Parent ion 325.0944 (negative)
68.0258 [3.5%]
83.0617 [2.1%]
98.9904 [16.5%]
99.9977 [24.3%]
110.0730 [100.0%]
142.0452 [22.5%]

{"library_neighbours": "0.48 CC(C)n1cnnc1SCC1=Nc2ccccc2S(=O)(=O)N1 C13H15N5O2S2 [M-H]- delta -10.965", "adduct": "[M-H]-", "neutral_mass": "326.1013", "formula": "C14H16F2N4OS", "fragments": "99.9977 C2H2N3S-, 68.0258 C2H2N3-", "smiles": "CC(C)n1cnnc1SCCC(=O)Nc1cc(F)cc(F)c1", "instrument": "Bruker timsTOF Pro 2", "collision_energy": "60 eV", "ccs": "176.8"}
